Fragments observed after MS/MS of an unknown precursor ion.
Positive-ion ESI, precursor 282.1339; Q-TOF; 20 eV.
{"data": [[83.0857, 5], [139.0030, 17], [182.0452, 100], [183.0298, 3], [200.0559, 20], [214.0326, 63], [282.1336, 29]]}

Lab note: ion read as [M+H]+, so M = 282.1339 - 1.0073 = 281.1266 Da.
Tolerance 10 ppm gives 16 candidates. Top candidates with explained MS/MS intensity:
C14H19NO5 +1.1 ppm, 70%
C12H21F2NO2S +1.8 ppm, 70%
C9H20ClN5O3 +4.1 ppm, 68%
C15H20FNOS +5.9 ppm, 70%
Coverage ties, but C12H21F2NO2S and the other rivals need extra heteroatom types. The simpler C14H19NO5 is right (+1.1 ppm; RDBE 6).
Breaking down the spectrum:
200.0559 C8H10NO5+, loss of C6H10
183.0298 C8H7O5+, loss of C6H13N
182.0452 C8H8NO4+, loss of C6H12O
139.0030 C6H3O4+, loss of C8H17NO
83.0857 C6H11+, loss of C8H9NO5
These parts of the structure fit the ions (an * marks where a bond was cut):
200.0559 *OCCN(*)C(=O)c1ccc(C(=O)O)o1
182.0452 *CCN(*)C(=O)c1ccc(C(=O)O)o1
139.0030 *C(=O)c1ccc(C(=O)O)o1
83.0857 *CC(*)CC(C)C
Conclusion: 5-[3-(2-methylpropyl)morpholine-4-carbonyl]furan-2-carboxylic acid, C14H19NO5, CC(C)CC1COCCN1C(=O)c1ccc(C(=O)O)o1.
